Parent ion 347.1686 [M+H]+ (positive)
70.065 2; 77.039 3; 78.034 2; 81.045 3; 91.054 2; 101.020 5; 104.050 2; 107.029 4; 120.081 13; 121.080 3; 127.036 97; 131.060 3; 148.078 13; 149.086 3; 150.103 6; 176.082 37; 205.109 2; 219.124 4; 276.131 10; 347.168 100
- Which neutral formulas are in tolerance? C18H20F2N4O (+2.3 ppm), C15H27ClN4OS (+5.5 ppm), C17H24F2O5 (+6.2 ppm); 56 CHNOPSFCl formulas within 10 ppm
- Elemental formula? C18H20F2N4O
- Assign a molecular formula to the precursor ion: C18H21F2N4O+
- Major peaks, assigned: 219.124 C11H15N4O+, 176.082 C9H10N3O+, 150.103 C8H12N3+, 127.036 C7H5F2+, 107.029 C7H4F+
- Telltale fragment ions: 77.039 = phenyl; 70.065 = pyrrolinium (proline/pyrrolidine immonium)
- Structure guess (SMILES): CCN(Cc1ccc(F)c(F)c1)C(=O)c1ccc(N2CCCC2)nn1
- Which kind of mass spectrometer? Bruker timsTOF Pro 2
- Collision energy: 20/40/60 eV combined
- Collision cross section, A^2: 183.9
